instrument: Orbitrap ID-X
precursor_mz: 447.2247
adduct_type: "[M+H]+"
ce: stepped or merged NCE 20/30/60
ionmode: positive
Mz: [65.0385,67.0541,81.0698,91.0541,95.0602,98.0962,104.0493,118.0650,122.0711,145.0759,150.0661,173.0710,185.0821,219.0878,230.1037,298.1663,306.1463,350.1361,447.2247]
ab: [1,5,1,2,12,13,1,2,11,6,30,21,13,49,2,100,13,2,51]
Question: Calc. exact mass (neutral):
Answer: 446.2179
Question: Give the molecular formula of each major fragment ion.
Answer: 298.1663 C16H20N5O+; 185.0821 C10H9N4+; 173.0710 C10H9N2O+; 150.0661 C7H8N3O+; 122.0711 C6H8N3+; 98.0962 C6H12N+; 95.0602 C5H7N2+; 67.0541 C5H7+
Question: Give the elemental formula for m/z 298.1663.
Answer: C16H20N5O+
Question: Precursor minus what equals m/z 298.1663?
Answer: C7H7N3O
Question: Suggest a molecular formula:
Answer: C23H26N8O2
Question: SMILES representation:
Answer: Cc1cn2nc(OCC3CCN(C(=O)c4ccc(-n5nc(C)cc5C)nn4)CC3)ccc2n1
